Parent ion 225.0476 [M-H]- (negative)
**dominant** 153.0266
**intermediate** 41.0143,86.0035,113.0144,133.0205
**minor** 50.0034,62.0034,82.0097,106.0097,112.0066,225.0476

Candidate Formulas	C15H11Cl (-0.2 ppm), C5H9ClF2N6 (+1.5 ppm), C10H8F2N2O2 (-2.2 ppm), C7H15ClN2O2S (+2.7 ppm); 8 CHNOPSFCl formulas within 5 ppm
Formula	C10H8F2N2O2
Fragments	153.0266 C7H3F2N2-; 133.0205 C7H2FN2-; 113.0144 C7HN2-
Smiles	O=C(O)CCn1cnc2cc(F)c(F)cc21
Instrument	Orbitrap ID-X, MSn scans merged into one pseudo-MS2
Collision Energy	merged NCE 15/20/40/60
